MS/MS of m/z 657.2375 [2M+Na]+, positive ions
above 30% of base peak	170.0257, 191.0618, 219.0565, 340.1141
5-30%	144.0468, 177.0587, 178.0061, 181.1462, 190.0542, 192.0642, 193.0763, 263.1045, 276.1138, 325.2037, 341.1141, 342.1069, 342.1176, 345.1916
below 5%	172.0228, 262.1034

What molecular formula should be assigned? C13H23N3O2S2. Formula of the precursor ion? C26H46N6NaO4S4+. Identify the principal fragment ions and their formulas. 276.1138 C12H19N3NaOS+; 262.1034 C10H20N3OS2+; 219.0565 C9H12N2NaOS+; 191.0618 C8H12N2NaS+; 170.0257 C5H9NNaO2S+. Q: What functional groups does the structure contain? urea, thiazole. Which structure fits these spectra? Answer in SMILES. CC(CS(C)=O)NC(=O)NCc1csc(C(C)(C)C)n1. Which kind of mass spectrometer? Bruker timsTOF Pro 2. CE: 60 eV. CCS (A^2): 256.0.
